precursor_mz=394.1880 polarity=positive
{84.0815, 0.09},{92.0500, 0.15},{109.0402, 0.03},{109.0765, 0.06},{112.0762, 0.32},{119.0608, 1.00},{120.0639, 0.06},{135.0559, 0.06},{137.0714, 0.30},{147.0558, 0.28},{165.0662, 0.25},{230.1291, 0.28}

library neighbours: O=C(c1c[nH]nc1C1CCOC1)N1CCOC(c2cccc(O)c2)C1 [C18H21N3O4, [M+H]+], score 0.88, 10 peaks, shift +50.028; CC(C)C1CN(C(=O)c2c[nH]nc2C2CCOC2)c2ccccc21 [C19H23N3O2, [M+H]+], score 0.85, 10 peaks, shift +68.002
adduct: [M+H]+
candidate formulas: C21H23N5O3 (+1.6 ppm), C19H20FN9 (-4.7 ppm), C13H28ClN9OS (-4.8 ppm), C18H33ClNO4P (-7.2 ppm); 83 CHNOPSFCl formulas within 10 ppm
formula: C21H23N5O3
fragments: 230.1291 C13H16N3O+, 165.0662 C8H9N2O2+, 147.0558 C8H7N2O+, 137.0714 C7H9N2O+, 119.0608 C7H7N2+, 112.0762 C6H10NO+, 92.0500 C6H6N+, 84.0815 C5H10N+
smiles: O=C(c1c[nH]nc1C1CCOC1)N1CCC(c2nc(-c3ccccc3)no2)CC1
instrument: Bruker timsTOF Pro 2
collision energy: 40 eV
ccs: 192.4
